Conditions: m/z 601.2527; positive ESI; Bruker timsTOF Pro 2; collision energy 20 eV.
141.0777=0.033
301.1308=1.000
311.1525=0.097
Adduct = [2M+H]+
Formula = C15H16N4O3
Smiles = O=C(CCn1ccnn1)NC1CC(C(=O)O)c2ccccc21
